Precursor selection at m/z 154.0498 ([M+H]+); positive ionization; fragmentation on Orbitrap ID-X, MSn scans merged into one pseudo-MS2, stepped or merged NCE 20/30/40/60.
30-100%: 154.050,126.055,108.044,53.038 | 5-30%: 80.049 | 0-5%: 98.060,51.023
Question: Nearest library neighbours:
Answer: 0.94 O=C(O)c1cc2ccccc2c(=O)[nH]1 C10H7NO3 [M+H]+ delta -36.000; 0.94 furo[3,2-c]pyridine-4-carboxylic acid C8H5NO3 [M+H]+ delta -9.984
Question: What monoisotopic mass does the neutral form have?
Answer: 153.0426
Question: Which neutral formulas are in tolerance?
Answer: C7H7NO3 (-0.5 ppm), C5H9F2NS (+1.0 ppm)
Question: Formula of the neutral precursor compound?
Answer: C7H7NO3
Question: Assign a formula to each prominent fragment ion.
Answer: 126.055 C6H8NO2+; 108.044 C6H6NO+; 80.049 C5H6N+
Question: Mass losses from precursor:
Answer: CO (carbon monoxide) to 126.055; CH2O2 (formic acid (or H2O + CO)) to 108.044
Question: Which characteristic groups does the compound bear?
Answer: carboxylic acid, pyridine
Question: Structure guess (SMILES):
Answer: Cc1cc(C(=O)O)[nH]c(=O)c1
